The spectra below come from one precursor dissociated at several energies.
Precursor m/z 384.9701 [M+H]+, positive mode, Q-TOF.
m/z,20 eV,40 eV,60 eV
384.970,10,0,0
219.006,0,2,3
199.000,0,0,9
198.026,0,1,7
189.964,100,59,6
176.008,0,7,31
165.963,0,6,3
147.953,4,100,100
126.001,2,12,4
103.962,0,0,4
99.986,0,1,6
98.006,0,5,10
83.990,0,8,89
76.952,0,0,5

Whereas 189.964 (C5H4NO3S2+) is the most intense fragment under gentle conditions, 147.953 (C3H2NO2S2+) prevails under harsh ones.
1. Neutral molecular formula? C12H8ClF3N2O3S2
2. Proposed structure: O=C(CS(=O)(=O)c1nccs1)Nc1c(Cl)cccc1C(F)(F)F
